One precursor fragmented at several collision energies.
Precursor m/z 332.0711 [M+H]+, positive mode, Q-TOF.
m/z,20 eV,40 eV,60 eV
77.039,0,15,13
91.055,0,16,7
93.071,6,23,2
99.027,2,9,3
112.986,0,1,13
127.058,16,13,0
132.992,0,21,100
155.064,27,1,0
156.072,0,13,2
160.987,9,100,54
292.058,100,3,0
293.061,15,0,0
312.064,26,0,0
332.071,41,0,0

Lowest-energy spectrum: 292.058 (C13H14N3OS2+) on top. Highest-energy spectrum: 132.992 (C5H3F2S+) on top.
1. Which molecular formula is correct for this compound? C13H15F2N3OS2
2. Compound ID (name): N-[(5-tert-butyl-1,3,4-thiadiazol-2-yl)methyl]-2-(difluoromethyl)thiophene-3-carboxamide
3. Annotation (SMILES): CC(C)(C)c1nnc(CNC(=O)c2ccsc2C(F)F)s1
